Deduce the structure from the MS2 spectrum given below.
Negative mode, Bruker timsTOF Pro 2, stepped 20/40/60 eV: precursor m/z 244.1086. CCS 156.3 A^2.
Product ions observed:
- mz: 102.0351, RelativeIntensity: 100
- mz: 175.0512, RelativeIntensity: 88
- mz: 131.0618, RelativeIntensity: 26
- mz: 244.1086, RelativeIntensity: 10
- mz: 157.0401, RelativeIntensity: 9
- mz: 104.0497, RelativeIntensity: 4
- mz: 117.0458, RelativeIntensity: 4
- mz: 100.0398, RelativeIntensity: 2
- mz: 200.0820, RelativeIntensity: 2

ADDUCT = [M-H]-
FORMULA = C13H15N3O2
SMILES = N#Cc1ccc(NCC(=O)N2CCOCC2)cc1
